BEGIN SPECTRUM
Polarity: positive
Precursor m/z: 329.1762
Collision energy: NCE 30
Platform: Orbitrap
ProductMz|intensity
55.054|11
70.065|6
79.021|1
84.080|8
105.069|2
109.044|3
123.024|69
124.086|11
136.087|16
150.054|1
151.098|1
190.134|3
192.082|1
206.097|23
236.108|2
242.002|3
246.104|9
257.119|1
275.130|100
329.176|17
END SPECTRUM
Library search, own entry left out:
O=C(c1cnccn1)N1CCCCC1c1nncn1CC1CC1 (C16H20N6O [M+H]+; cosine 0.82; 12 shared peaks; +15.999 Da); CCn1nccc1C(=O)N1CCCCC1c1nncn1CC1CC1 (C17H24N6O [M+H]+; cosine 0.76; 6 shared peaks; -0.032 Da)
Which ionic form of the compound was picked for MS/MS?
[M+H]+
Determine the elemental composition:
C18H21FN4O
Report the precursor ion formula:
C18H22FN4O+
Give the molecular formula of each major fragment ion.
275.130 C14H16FN4O+, 206.097 C12H13FNO+, 136.087 C7H10N3+, 123.024 C7H4FO+, 55.054 C4H7+
Annotation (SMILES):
O=C(c1ccccc1F)N1CCCCC1c1nncn1CC1CC1
Molecule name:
2-[4-(CYCLOPROPYLMETHYL)-4H-1,2,4-TRIAZOL-3-YL]-1-(2-FLUOROBENZOYL)PIPERIDINE
